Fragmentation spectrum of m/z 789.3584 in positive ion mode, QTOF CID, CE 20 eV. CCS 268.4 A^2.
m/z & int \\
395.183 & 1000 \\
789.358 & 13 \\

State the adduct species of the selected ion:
[2M+H]+
State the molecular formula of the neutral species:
C20H22N6O3
Peak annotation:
395.183 C20H23N6O3+
